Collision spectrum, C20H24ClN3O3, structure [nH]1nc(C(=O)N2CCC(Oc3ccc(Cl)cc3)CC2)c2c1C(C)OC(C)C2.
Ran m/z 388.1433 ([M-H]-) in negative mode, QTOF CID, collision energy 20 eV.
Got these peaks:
(126.9954 99),(216.1145 5),(260.1403 68),(388.1431 100)
CCS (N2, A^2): 216.2
